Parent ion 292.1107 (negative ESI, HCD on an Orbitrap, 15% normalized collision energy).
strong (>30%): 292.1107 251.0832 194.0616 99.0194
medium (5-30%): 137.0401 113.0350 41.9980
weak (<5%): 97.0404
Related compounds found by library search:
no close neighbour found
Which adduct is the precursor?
[M-H]-
Write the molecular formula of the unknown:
C14H16FN3O3
Identify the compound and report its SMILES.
Cc1nocc1NC(=O)NCC(C)(O)c1ccc(F)cc1
